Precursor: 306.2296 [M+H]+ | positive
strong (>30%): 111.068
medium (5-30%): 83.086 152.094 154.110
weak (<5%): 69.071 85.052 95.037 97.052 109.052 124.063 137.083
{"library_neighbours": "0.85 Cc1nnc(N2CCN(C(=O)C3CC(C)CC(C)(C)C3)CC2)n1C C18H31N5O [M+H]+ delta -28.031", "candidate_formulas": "C13H28FN5O2 (-1.2 ppm), C16H27N5O (+2.5 ppm), C15H31NO5 (+6.9 ppm); 7 CHNOPSFCl formulas within 10 ppm", "formula": "C16H27N5O", "smiles": "CC1CC(C(=O)N2CCN(c3nc[nH]n3)CC2)CC(C)(C)C1", "instrument": "Bruker timsTOF Pro 2", "collision_energy": "60 eV", "ccs": "178.6"}
